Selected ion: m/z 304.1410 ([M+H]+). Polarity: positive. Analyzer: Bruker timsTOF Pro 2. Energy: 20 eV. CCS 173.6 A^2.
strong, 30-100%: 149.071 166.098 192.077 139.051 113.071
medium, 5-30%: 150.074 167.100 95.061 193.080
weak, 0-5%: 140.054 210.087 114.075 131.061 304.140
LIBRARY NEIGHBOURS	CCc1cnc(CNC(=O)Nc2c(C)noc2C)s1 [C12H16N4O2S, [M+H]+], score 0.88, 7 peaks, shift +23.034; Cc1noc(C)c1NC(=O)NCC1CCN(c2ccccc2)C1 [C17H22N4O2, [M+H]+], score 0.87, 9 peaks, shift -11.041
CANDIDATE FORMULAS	C8H23Cl2N7O (-1.3 ppm), C11H18FN5O4 (-1.8 ppm), C14H17N5O3 (+1.9 ppm); 29 CHNOPSFCl formulas within 10 ppm
FORMULA	C14H17N5O3
FRAGMENTS	192.077 C9H10N3O2+, 166.098 C8H12N3O+, 149.071 C8H9N2O+, 139.051 C6H7N2O2+, 113.071 C5H9N2O+
SMILES	c1(C)nc(NC(=O)NCCC(=O)Nc2ccccn2)oc1C
